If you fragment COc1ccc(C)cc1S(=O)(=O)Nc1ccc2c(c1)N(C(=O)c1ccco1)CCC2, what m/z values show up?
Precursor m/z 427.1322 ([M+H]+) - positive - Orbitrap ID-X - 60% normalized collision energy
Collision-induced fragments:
95.013 <38>, 147.092 <19>, 171.092 <5>, 185.108 <19>, 186.115 <5>, 188.095 <6>, 199.087 <48>, 213.103 <48>, 214.110 <100>, 217.098 <6>, 225.103 <4>, 241.098 <3>
